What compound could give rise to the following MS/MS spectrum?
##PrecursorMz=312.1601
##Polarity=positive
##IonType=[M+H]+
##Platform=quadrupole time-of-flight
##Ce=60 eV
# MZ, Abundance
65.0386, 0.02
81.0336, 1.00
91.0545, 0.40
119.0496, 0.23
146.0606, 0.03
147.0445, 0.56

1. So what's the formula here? C19H21NO3
2. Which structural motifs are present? amide, benzene ring, furan
3. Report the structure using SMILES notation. O=C(c1ccc2c(c1)CCO2)N(Cc1ccco1)C1CCCC1
4. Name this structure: N-cyclopentyl-N-[(furan-2-yl)methyl]-2,3-dihydro-1-benzofuran-5-carboxamide
